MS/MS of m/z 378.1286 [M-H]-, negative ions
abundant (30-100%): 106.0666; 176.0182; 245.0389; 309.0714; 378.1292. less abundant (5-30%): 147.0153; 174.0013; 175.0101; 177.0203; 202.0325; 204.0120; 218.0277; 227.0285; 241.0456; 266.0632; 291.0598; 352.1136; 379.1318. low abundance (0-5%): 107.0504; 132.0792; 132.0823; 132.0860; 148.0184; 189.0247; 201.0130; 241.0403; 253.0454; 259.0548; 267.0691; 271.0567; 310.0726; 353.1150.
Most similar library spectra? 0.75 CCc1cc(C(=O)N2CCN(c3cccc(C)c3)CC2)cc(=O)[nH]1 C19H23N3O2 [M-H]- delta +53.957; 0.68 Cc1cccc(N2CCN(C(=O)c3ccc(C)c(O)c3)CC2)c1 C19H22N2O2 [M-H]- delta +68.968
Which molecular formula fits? C21H21N3O2S
Structure, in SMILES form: Cc1cccc(N2CCN(C(=O)c3ccc(-c4cccs4)[nH]c3=O)CC2)c1
Instrument: Bruker timsTOF Pro 2
Which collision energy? 40 eV
CCS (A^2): 202.6
